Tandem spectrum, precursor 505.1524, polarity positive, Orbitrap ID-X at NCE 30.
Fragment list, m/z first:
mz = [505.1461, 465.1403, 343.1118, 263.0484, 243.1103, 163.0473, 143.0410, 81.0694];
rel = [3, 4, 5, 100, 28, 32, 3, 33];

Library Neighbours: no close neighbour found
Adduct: [M+H]+
Formula: C24H23F3N4O3S
Rdbe: 14
Smiles: NC(=O)c1cc(-c2ccc(S(=O)(=O)C3CCC(Nc4ccc(C(F)(F)F)cn4)CC3)cc2)ccn1
Name: CCR6 inhibitor 1
